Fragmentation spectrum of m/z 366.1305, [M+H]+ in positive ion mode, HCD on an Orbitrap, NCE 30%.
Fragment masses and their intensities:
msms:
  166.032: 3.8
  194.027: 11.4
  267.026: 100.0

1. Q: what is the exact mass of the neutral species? 365.1232
2. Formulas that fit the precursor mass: C17H23N3O2S2 (+0.1 ppm), C17H20F5NS (-1.2 ppm), C16H25ClFNO3S (+1.2 ppm), C12H15F4N7O2 (+2.4 ppm); 54 CHNOPSFCl formulas within 5 ppm
3. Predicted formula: C17H23N3O2S2
4. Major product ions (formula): 267.026 C11H11N2O2S2+
5. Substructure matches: amide, thioether, thiophene, pyrimidine
6. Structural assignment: Cc1sc2nc(SCC(=O)N3CCCCCC3)n(C)c(=O)c2c1C
